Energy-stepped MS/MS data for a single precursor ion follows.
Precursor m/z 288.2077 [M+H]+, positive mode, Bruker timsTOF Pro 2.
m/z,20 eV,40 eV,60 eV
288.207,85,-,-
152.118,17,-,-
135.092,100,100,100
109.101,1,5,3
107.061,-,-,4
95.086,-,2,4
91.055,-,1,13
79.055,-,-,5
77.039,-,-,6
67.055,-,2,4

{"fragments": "152.118 C8H14N3+, 135.092 C8H11N2+, 91.055 C7H7+", "formula": "C17H25N3O", "smiles": "O=C(CC1CC2CCC1C2)NCc1cc2n(n1)CCCC2"}
